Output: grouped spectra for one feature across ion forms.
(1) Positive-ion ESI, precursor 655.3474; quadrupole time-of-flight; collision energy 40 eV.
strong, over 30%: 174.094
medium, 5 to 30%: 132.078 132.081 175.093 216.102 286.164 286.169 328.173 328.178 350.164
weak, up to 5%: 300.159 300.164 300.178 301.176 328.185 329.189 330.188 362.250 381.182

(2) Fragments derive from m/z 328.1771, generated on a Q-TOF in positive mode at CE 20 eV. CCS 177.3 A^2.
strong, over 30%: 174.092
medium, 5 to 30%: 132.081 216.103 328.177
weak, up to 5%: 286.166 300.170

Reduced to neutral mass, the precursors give 327.1701 from 655.3474 as [2M+H]+; 327.1698 from 328.1771 as [M+H]+.
What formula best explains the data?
C17H21N5O2
Major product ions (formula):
from the [2M+H]+ precursor, 328.178 C17H22N5O2+; 286.169 C15H20N5O+; 216.102 C13H14NO2+; 132.081 C9H10N+
Structure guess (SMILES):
CC(=O)N1CCc2ccccc2C1CC(=O)NCc1cnnn1C
